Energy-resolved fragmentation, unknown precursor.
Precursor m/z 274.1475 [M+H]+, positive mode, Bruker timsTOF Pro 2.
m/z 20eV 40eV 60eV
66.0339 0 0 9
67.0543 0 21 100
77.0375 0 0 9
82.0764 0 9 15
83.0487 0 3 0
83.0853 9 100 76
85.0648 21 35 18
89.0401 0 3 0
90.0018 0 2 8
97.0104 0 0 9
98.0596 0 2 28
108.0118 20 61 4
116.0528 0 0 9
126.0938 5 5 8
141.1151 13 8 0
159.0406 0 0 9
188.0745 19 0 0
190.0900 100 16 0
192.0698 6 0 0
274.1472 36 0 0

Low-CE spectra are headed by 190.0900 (C8H16NO2S+); high-CE spectra are headed by 67.0543 (C5H7+).
fragments: 190.0900 C8H16NO2S+, 188.0745 C8H14NO2S+, 141.1151 C8H15NO+, 108.0118 C2H6NO2S+, 85.0648 C5H9O+, 83.0853 C6H11+, 67.0543 C5H7+
formula: C13H23NO3S
smiles: N(C(=O)CS(=O)C1CCOC1C)C1CCCCC1
